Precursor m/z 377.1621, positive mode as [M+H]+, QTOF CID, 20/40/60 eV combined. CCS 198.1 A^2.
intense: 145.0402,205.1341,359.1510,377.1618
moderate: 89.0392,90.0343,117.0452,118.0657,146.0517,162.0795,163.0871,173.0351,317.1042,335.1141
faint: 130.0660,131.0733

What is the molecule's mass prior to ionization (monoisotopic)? 376.1535
Which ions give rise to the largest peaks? 359.1510 C21H19N4O2+; 205.1341 C12H17N2O+; 145.0402 C8H5N2O+
Any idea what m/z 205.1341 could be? C12H17N2O+
Identify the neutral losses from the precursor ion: H2O (water) to 359.1510
Suggest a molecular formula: C21H20N4O3
Which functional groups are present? amide; lactam; benzene ring
Which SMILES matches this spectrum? CCCN1C(=O)CCc2cc(NC(=O)c3n[nH]c4ccccc4c3=O)ccc21
